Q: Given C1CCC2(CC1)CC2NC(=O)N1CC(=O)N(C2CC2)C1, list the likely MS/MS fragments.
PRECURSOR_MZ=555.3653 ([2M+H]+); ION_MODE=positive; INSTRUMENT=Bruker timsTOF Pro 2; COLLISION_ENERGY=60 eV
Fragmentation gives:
70.0662,8 = C4H8N+;
99.0927,15 = C5H11N2+;
101.0358,16 = C3H5N2O2+;
109.1021,100 = C8H13+;
127.0871,14 = C6H11N2O+;
153.0661,75 = C7H9N2O2+
